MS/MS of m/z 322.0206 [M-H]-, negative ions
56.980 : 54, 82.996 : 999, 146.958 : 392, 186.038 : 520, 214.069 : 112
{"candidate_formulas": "C9H6ClN9O3 (-1.0 ppm), C14H13NO4S2 (-2.2 ppm), C12H13ClF2NO3P (-3.4 ppm), C8H18ClNO6S2 (+4.5 ppm), C13H11FN3O2PS (-4.6 ppm); 40 CHNOPSFCl formulas within 5 ppm", "formula": "C14H13NO4S2", "groups": "carboxylic acid, aniline nitrogen, sulfonamide, benzene ring, thiophene", "smiles": "C(=O)(O)c1sccc1S(=O)(=O)N1CCCc2ccccc21", "instrument": "Orbitrap ID-X, MSn scans merged into one pseudo-MS2", "collision_energy": "NCE 20/30/40/60 merged"}
